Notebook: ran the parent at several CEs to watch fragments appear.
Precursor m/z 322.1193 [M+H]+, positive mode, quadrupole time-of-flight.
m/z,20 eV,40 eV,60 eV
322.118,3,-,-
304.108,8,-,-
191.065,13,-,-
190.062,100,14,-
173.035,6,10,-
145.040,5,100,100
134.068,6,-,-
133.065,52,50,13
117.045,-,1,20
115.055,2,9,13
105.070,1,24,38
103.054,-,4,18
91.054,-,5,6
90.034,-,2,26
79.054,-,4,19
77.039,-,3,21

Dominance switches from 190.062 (C9H8N3O2+) to 145.040 (C8H5N2O+) across the collision energy range.
fragments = 190.062 C9H8N3O2+, 173.035 C9H5N2O2+, 145.040 C8H5N2O+, 133.065 C9H9O+, 117.045 C7H5N2+, 115.055 C9H7+, 105.070 C8H9+, 103.054 C8H7+
formula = C18H15N3O3
name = N-[(1S,2R)-2-hydroxy-2,3-dihydro-1H-inden-1-yl]-4-oxo-3,4-dihydroquinazoline-2-carboxamide
smiles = O=C(NC1c2ccccc2CC1O)c1nc2ccccc2c(=O)[nH]1
